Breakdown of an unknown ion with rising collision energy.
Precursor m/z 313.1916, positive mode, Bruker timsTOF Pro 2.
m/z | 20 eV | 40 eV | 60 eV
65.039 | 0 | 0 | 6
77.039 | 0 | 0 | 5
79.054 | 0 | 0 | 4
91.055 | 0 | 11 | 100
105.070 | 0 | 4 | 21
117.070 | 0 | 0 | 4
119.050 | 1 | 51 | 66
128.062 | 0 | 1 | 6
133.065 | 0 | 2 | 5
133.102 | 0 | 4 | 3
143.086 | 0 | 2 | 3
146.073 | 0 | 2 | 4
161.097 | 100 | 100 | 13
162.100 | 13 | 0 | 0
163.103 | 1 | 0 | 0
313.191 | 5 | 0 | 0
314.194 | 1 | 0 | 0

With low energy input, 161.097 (C11H13O+) is the prominent product ion; with high energy input, 91.055 (C7H7+) is.
Which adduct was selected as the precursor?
[M+H]+
Which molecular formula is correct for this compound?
C19H24N2O2
Elucidated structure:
CC1(C)Cc2cccc(CNCc3noc4c3CCCC4)c2O1
Record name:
[(2,2-dimethyl-2,3-dihydro-1-benzofuran-7-yl)methyl][(4,5,6,7-tetrahydro-1,2-benzoxazol-3-yl)methyl]amine
